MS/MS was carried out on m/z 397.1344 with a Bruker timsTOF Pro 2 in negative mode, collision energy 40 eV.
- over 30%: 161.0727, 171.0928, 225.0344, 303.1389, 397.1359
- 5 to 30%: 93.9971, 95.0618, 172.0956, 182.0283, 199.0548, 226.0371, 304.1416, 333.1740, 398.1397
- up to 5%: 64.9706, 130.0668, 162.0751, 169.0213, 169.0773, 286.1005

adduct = [M-H]-
candidate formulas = C14H27ClF4N2O2S (-0.3 ppm), C20H22N4O3S (+1.0 ppm), C17H26N4O3S2 (-7.4 ppm); 147 CHNOPSFCl formulas within 10 ppm
formula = C20H22N4O3S
precursor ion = C20H21N4O3S-
smiles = CNS(=O)(=O)c1cc(NC(=O)c2c(C)nn(-c3ccccc3)c2C)ccc1C
